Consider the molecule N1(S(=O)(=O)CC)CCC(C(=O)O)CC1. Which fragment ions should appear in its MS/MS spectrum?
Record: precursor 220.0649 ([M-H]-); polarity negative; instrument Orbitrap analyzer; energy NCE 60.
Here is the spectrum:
mass & abundance \\
63.962 & 999 \\
64.970 & 257 \\
79.981 & 59 \\
91.981 & 21 \\
93.001 & 127 \\
108.012 & 27 \\
128.071 & 69 \\
